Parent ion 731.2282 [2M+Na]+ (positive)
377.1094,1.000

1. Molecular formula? C17H17F3N2O3
2. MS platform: Bruker timsTOF Pro 2
3. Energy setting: 40 eV
4. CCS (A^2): 265.9
